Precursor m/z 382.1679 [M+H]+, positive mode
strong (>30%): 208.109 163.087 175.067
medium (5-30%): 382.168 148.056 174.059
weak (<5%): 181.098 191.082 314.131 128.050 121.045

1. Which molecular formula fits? C20H20FN5O2
2. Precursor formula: C20H21FN5O2+
3. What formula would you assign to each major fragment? 208.109 C10H14N3O2+; 191.082 C10H11N2O2+; 175.067 C10H8FN2+; 174.059 C10H7FN2+; 163.087 C9H11N2O+
4. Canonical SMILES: O=C(NC(c1ccc(F)cc1)c1ncc[nH]1)c1cc(N2CCOCC2)ccn1
5. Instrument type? Bruker timsTOF Pro 2
6. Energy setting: 20/40/60 eV combined
7. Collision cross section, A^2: 199.0
